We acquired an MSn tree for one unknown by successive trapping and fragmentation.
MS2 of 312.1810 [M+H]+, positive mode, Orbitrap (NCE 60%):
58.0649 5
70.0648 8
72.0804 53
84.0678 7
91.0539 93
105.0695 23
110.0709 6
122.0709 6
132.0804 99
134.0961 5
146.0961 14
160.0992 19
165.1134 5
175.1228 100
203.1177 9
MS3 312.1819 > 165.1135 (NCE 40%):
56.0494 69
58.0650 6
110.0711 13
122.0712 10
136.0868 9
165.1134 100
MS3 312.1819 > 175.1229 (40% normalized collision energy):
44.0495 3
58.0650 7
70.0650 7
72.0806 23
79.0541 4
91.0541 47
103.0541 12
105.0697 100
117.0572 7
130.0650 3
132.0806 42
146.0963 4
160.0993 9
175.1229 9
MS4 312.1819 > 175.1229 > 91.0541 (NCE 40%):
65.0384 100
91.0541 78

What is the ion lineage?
C17H22N5O+ -(C9H9NO)-> C8H13N4+
C17H22N5O+ -(C6H7N3O)-> C11H15N2+ -(C4H8N2)-> C7H7+
Formula	C17H21N5O
Smiles	O=C1CN(Cc2nnc3n2CCC3)CCN1Cc1ccccc1
